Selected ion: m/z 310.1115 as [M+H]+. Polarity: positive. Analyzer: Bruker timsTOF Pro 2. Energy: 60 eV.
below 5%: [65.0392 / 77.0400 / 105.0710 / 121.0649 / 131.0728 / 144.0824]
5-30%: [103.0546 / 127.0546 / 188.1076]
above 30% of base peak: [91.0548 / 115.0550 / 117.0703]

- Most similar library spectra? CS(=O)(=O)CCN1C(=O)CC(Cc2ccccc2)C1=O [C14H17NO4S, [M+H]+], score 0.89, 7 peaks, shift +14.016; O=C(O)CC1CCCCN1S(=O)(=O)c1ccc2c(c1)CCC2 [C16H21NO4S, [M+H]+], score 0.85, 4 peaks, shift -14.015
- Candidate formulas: C13H13F2N5O2 (+1.6 ppm), C15H19NO4S (+2.4 ppm), C16H12FN5O (+5.3 ppm); 40 CHNOPSFCl formulas within 10 ppm
- Which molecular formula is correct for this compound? C15H19NO4S
- Give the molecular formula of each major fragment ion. 127.0546 C10H7+; 117.0703 C9H9+; 115.0550 C9H7+; 103.0546 C8H7+; 91.0548 C7H7+
- Neutral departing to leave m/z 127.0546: C5H13NO4S
- Present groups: imide; sulfone; benzene ring
- Candidate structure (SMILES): CCS(=O)(=O)CCN1C(=O)CC(C)(c2ccccc2)C1=O
